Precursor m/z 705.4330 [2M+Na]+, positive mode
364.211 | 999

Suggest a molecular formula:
C19H27N5O
Note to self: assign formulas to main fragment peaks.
364.211 C19H27N5NaO+
Instrument:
Bruker timsTOF Pro 2
CE:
40 eV
Collision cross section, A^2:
282.0
